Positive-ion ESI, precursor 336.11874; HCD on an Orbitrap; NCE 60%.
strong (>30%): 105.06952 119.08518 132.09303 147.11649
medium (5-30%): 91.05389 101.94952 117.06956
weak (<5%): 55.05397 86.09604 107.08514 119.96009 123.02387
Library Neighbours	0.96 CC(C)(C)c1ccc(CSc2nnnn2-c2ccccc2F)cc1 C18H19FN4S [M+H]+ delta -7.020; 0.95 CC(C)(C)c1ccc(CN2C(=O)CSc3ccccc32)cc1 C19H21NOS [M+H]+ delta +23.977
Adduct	[M+H]+
Candidate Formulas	C13H17ClF3N5 (-3.0 ppm), C16H21N3OS2 (-3.4 ppm), C10H20F3N3O4S (-3.6 ppm), C8H14F5N7O2 (-4.3 ppm); 31 CHNOPSFCl formulas within 5 ppm
Formula	C16H21N3OS2
Smiles	CCC(=O)Nc1nnc(SCc2ccc(C(C)(C)C)cc2)s1
